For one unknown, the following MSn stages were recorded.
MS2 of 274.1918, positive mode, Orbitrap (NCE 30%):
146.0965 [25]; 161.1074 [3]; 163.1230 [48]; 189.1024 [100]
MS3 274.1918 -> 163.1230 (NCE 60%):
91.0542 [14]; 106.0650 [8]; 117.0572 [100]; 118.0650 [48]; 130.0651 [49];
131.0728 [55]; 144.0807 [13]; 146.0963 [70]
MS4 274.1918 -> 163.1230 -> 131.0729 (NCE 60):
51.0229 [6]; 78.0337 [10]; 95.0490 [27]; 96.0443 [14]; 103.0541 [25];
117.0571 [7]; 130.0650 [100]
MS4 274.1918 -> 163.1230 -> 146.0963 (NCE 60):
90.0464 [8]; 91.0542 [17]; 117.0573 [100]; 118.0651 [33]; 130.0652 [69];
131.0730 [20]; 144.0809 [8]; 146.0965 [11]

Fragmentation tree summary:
C16H24N3O+ -(C6H9NO)-> C10H15N2+ -(CH6N)-> C9H9N+
C16H24N3O+ -(C6H9NO)-> C10H15N2+ -(H3N)-> C10H12N+
Name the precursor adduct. [M+H]+. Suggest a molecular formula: C16H23N3O. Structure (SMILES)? C1CC(c2ccccn2)CCN1C(=O)NC1CCCC1.
